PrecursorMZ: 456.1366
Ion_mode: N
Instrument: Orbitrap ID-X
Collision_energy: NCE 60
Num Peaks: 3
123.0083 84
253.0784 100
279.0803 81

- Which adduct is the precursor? [M+Cl]-
- Which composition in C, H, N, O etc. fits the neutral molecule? C20H27N3O5S
- The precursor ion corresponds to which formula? C20H27ClN3O5S-
- Peak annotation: 279.0803 C13H15N2O3S-
- SMILES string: CCc1noc(NC(C)=O)c1-c1ccc(OC)c(S(=O)(=O)N2CCC(C)CC2)c1
- Name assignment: N-(3-ETHYL-4-{4-METHOXY-3-[(4-METHYLPIPERIDIN-1-YL)SULFONYL]PHENYL}-1,2-OXAZOL-5-YL)ACETAMIDE
